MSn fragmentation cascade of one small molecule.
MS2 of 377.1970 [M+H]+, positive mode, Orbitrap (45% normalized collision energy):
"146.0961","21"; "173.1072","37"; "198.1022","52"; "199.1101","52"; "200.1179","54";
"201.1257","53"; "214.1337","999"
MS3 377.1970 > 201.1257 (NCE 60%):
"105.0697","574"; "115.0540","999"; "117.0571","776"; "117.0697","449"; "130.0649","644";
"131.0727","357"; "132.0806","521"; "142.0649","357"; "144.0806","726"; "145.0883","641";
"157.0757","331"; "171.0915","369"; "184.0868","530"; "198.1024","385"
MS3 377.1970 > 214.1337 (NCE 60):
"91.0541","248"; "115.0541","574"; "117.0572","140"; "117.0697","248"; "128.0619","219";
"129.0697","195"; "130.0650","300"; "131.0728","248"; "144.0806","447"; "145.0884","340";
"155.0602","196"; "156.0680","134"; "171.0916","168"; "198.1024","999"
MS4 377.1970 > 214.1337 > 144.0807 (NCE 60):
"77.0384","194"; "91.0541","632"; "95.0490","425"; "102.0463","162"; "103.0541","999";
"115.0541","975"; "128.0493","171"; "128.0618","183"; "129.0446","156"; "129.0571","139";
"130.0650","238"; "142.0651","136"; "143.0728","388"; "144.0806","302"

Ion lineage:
C22H25N4O2+ -(C10H10NO2)-> C12H15N3+
C22H25N4O2+ -(C9H9NO2)-> C13H16N3+
Q: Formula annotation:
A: C22H24N4O2
Q: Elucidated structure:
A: CC(=O)c1cccc(NC(=O)Cn2cc(-c3ccc(C)cc3)c(N(C)C)n2)c1
